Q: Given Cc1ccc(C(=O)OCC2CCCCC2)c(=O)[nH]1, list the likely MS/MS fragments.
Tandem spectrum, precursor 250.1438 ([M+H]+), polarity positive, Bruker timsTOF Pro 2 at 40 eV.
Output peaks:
80.049/89 [C5H6N+]
108.045/164 [C6H6NO+]
136.040/1000 [C7H6NO2+]
CCS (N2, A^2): 161.7
